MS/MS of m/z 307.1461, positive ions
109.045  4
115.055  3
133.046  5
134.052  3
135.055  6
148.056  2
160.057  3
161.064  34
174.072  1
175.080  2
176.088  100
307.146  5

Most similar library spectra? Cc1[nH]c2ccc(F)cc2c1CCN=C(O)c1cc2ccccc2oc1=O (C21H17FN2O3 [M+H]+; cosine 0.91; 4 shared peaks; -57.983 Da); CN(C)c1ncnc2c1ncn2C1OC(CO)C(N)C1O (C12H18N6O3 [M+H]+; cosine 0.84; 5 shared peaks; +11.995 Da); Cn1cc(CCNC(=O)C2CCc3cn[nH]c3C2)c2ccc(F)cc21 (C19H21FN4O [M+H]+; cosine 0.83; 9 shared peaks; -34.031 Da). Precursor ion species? [M+H]+. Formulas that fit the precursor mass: C17H23O3P (+1.1 ppm), C7H21F2N6O3P (+2.4 ppm), C16H19FN2O3 (+2.8 ppm), C9H16F2N8O2 (+7.8 ppm); 34 CHNOPSFCl formulas within 10 ppm. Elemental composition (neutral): C16H19FN2O3. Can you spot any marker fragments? 109.045 = fluorobenzyl. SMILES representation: Cn1cc(CCNC(=O)C2(O)CCOC2)c2ccc(F)cc21. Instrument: Bruker timsTOF Pro 2. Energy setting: stepped 20/40/60 eV. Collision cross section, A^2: 164.7.
